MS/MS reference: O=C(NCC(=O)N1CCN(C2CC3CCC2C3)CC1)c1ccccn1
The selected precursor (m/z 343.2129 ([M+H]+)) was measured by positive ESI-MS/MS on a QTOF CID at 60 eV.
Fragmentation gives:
dominant: 78.0338 [C5H4N+] 95.0860 [C7H11+] 106.0292 [C6H4NO+] 135.0556 [C7H7N2O+]
intermediate: 67.0542 [C5H7+] 87.0917 [C4H11N2+] 93.0704 [C7H9+] 181.1697 [C11H21N2+]
Ion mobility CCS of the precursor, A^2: 176.3
